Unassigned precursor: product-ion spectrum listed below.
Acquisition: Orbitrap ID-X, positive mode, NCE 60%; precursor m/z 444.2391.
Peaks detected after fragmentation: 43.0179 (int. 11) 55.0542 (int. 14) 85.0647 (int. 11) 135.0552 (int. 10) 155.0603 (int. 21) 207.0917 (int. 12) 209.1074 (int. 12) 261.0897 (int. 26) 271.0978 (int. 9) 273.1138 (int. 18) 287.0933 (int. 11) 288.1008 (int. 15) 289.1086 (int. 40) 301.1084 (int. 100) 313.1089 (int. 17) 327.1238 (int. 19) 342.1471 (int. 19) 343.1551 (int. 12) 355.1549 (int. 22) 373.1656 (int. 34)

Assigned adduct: [M+H]+. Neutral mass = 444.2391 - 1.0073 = 443.2318 Da.
Within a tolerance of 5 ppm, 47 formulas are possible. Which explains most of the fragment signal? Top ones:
C26H29N5O2 -0.7 ppm, 100%
C17H31FN9O2P -0.9 ppm, 92%
C21H30ClN9 +1.2 ppm, 86%
In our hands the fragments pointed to C26H29N5O2: -0.7 ppm, RDBE 15.
Major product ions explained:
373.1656 C22H21N4O2+, loss of C4H9N
355.1549 C22H19N4O+, loss of C4H11NO
301.1084 C18H13N4O+, loss of C8H17NO
289.1086 C17H13N4O+, loss of C9H17NO
155.0603 C10H7N2+, loss of C16H23N3O2
For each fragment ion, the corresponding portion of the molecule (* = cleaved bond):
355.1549 *COc1ccc2c(c1)ncn2-c1ccc2cccc(N3CCC(*)CC3)c2n1
These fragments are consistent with Crenolanib, C26H29N5O2 (C1(C)(COc2ccc3c(c2)ncn3-c2ccc3cccc(N4CCC(N)CC4)c3n2)COC1).
